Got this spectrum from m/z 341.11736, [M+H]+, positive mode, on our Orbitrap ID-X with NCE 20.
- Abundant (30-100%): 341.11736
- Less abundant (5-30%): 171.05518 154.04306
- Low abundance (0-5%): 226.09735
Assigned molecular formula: C16H16N6OS. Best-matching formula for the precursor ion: C16H17N6OS+. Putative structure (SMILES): Cc1nnc(N2CC(NC(=O)c3cccc(-n4cccn4)c3)C2)s1.
